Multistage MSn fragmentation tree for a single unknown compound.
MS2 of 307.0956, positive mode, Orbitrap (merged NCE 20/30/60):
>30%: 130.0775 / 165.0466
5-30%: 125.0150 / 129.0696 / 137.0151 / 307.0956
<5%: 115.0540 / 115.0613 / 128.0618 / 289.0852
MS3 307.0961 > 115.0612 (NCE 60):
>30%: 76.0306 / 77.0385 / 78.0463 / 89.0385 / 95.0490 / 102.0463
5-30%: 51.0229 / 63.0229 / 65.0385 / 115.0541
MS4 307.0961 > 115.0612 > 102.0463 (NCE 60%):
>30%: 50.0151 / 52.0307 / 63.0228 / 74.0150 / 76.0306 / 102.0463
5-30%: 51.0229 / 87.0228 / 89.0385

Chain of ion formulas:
C14H16ClN4O2+ -(C11H9ClO)-> C3H7N4O+
1. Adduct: [M+H]+
2. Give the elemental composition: C14H15ClN4O2
3. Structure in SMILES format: O=C(NCc1n[nH]c(=O)[nH]1)C1(c2cccc(Cl)c2)CCC1
